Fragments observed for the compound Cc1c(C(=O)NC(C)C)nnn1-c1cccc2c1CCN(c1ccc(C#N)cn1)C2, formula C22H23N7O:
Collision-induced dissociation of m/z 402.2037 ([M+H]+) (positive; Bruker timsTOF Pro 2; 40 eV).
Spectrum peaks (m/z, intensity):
over 30%: 132.0560, 144.0812, 158.0962, 168.0808, 170.0949, 184.0776, 196.0760, 201.1026
5 to 30%: 143.0776, 155.0731, 156.0803, 185.1083, 186.0932, 213.1024, 275.1295, 315.1256
Collision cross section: 208.6
